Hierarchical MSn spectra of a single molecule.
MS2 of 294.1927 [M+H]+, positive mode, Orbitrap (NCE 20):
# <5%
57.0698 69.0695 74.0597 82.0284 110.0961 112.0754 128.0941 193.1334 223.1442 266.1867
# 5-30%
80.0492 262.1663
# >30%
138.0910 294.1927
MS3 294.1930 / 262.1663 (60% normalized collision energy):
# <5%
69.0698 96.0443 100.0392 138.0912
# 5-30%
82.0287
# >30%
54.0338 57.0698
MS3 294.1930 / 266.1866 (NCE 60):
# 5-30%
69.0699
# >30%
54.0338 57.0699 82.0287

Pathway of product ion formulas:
C14H24N5O2+, minus CH4O gives C13H20N5O+
C14H24N5O2+, minus N2 gives C14H24N3O2+
FORMULA	C14H23N5O2
SMILES	o1cc(Cn2cc(CC(N)COC)nn2)nc1C(C)(C)C
